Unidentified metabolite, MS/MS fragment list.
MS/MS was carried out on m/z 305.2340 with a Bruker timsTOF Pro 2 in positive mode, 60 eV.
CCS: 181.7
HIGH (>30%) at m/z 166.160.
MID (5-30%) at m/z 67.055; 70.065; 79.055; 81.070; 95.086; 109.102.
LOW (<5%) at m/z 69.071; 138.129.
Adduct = [M+H]+
Fragments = 166.160 C11H20N+; 95.086 C7H11+; 81.070 C6H9+
Formula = C17H28N4O
Rdbe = 6
Groups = amide, tertiary amine, piperidine, pyrazole
Smiles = Cc1n[nH]c(C)c1NC(=O)CN1CCC2(CCCCC2)CC1
